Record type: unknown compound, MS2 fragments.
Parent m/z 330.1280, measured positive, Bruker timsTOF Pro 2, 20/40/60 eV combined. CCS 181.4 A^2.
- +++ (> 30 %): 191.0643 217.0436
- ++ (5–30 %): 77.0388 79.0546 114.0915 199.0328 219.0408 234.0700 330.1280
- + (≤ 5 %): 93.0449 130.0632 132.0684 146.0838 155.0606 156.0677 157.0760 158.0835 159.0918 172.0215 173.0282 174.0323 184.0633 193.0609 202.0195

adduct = [M+H]+
formula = C17H19N3O2S
smiles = Cc1cc(-c2ncccc2NC(=O)NC2C=CC(CO)C2)cs1
